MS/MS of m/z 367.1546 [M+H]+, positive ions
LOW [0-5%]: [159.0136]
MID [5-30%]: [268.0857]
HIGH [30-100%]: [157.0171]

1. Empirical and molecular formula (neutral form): C17H23ClN4O3
2. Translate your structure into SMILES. Cc1c(Cl)c(C(=O)N2C(C(=O)N3CCCC3)CC3OCCC32)nn1C
3. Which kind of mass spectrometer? Bruker timsTOF Pro 2
4. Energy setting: 40 eV
5. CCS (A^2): 183.4
